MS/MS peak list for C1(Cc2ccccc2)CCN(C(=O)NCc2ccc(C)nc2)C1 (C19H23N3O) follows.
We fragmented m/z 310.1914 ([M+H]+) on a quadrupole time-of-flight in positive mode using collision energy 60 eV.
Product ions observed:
91.0547 = 0.05 "C7H7+"
92.0500 = 0.05 "C6H6N+"
93.0575 = 0.02 "C6H7N+"
94.0654 = 0.03 "C6H8N+"
106.0656 = 0.16 "C7H8N+"
107.0735 = 1.00 "C7H9N+"
117.0706 = 0.02 "C9H9+"
149.0717 = 0.68 "C8H9N2O+"
